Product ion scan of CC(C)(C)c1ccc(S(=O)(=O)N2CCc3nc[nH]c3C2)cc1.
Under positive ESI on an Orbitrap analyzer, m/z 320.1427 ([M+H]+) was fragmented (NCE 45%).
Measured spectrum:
{"mzs": [95.0603, 320.1426, 161.1072, 197.0631, 94.0525, 122.0712, 107.0603, 123.0791],
 "intensities": [100, 49, 44, 21, 18, 13, 9, 7]}
